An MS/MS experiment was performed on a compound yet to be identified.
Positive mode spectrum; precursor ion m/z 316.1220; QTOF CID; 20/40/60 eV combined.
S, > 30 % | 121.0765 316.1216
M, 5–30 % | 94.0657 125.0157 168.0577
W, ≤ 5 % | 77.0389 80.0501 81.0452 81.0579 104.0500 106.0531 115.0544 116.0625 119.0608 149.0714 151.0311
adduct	[M+H]+
diagnostic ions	125.0157 = chlorobenzyl, 77.0389 = phenyl
formula	C17H18ClN3O
rdbe	10
smiles	O=C(C1CCCc2[nH]ncc21)N1CC(c2cccc(Cl)c2)C1
name	4-[3-(3-chlorophenyl)azetidine-1-carbonyl]-4,5,6,7-tetrahydro-1H-indazole
